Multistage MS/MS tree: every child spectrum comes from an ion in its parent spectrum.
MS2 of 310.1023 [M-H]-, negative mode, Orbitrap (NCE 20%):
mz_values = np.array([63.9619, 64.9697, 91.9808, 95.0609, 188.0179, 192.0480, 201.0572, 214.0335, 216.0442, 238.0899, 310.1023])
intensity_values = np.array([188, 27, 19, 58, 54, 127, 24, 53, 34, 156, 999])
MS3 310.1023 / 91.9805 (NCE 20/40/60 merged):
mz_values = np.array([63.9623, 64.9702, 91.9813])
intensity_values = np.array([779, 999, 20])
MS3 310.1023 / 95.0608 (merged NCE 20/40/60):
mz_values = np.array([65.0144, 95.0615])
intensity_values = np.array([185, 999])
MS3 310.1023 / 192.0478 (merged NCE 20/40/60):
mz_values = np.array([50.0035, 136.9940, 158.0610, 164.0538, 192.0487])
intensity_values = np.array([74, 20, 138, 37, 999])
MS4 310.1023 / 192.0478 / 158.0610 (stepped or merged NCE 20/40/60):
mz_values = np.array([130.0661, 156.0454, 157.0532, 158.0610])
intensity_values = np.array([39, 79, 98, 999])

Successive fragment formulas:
C14H17FN3O2S-, minus C13H15FN2 gives CH2NO2S-
C14H17FN3O2S-, minus C9H10FNO2S gives C5H7N2-
FORMULA: C14H18FN3O2S
SMILES: Cc1cc(C)n(CCNS(=O)(=O)Cc2cccc(F)c2)n1
